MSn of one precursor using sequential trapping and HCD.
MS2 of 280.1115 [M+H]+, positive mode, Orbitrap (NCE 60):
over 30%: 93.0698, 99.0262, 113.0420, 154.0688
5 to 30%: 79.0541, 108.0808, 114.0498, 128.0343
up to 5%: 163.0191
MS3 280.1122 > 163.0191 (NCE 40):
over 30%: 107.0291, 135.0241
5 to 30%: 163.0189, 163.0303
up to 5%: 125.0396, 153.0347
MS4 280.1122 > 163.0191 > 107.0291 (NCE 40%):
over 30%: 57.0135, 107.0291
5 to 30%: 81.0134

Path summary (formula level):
C13H18N3O2S+ -(C6H13O2)-> C7H5N3S+
{"formula": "C13H17N3O2S", "smiles": "Cc1ocnc1C(=O)NCc1nc(C(C)(C)C)cs1"}
